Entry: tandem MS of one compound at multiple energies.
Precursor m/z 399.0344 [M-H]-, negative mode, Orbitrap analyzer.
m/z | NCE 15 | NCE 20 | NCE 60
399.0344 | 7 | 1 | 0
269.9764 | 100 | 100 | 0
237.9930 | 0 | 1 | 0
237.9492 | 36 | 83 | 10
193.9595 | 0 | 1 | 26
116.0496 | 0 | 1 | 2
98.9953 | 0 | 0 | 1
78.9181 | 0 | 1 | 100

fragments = 269.9764 C10H9BrNO3-
formula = C19H17BrN2O3
class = Benzenoids > Benzene and substituted derivatives > Benzoic acids and derivatives
smiles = COC(=O)C(Cc1c[nH]c2ccccc12)NC(=O)c1ccc(Br)cc1
